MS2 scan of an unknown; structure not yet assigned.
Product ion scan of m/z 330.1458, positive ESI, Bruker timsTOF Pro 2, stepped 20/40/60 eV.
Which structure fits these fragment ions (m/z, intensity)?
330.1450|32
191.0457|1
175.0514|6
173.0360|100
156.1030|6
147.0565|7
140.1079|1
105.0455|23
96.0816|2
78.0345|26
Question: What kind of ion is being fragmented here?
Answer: [M+H]+
Question: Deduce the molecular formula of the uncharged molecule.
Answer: C17H19N3O4
Question: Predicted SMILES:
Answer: O=C(O)CCC1CCCN(C(=O)c2cnc3ccccn3c2=O)C1
